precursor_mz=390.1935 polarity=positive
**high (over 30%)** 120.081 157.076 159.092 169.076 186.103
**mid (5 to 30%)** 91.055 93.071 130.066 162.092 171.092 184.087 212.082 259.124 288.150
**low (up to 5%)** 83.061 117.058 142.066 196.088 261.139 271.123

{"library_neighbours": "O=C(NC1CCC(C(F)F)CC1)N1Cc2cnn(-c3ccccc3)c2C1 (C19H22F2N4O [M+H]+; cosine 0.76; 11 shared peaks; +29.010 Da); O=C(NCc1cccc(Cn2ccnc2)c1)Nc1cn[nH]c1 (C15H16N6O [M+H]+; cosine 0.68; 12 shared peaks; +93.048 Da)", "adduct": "[M+H]+", "candidate_formulas": "C22H23N5O2 (+2.7 ppm), C14H30F2N3O5P (-7.4 ppm), C14H22F3N9O (-9.6 ppm); 76 CHNOPSFCl formulas within 10 ppm", "formula": "C22H23N5O2", "diagnostic_ions": "91.055 = benzyl/tropylium", "groups": "amide; urea; benzene ring; pyrazole", "smiles": "CC(=O)NCc1ccc(CNC(=O)N2Cc3cnn(-c4ccccc4)c3C2)cc1", "name": "N-{[4-(acetamidomethyl)phenyl]methyl}-1-phenyl-1H,4H,5H,6H-pyrrolo[3,4-c]pyrazole-5-carboxamide", "instrument": "Bruker timsTOF Pro 2", "collision_energy": "40 eV", "ccs": "181.3"}
